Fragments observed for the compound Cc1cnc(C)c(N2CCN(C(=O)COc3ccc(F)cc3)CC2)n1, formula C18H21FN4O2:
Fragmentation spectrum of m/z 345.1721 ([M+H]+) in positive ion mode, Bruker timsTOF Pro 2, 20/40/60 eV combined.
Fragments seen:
345.173(1.000), 193.145(0.038), 191.130(0.032), 162.102(0.025), 150.103(0.133), 148.088(0.299), 136.088(0.576), 135.086(0.024), 134.073(0.027), 125.040(0.028), 124.087(0.056), 123.080(0.027), 109.076(0.115), 108.065(0.034), 107.061(0.041), 96.056(0.031)
